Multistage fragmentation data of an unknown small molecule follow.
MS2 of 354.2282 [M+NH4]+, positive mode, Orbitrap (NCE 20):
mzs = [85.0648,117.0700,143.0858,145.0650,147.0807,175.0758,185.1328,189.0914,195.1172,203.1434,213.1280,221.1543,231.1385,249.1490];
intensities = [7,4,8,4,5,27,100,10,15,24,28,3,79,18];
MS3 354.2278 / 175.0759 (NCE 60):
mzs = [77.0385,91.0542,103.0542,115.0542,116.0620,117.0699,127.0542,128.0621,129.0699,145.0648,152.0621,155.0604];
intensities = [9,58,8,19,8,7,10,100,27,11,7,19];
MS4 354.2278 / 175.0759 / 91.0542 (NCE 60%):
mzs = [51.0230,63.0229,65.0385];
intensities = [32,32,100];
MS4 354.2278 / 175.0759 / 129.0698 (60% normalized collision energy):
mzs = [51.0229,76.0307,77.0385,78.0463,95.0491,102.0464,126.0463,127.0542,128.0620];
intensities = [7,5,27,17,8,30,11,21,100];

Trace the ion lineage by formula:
C19H32NO5+, minus C8H21NO3 gives C11H11O2+, minus C4H4O2 gives C7H7+
C19H32NO5+, minus C8H21NO3 gives C11H11O2+, minus CH2O2 gives C10H9+
Question: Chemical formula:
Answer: C19H28O5
Question: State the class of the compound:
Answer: Lipids and lipid-like molecules > Prenol lipids > Terpene lactones
Question: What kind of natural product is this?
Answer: Terpenoids / Sesquiterpenoids
Question: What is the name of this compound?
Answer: 6-O-Isobutyrylbritannilactone
Question: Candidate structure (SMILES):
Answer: C=C1C(=O)OC2CC(C)=C(C(C)CCCO)C(OC(=O)C(C)C)C12
